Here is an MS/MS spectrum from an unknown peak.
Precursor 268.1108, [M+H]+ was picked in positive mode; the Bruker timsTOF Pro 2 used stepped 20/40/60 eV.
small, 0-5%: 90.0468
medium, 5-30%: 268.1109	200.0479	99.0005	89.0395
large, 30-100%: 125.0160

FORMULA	C14H18ClNO2
SMILES	O=C(O)CN(Cc1ccccc1Cl)C1CCCC1
NAME	2-{[(2-chlorophenyl)methyl](cyclopentyl)amino}acetic acid
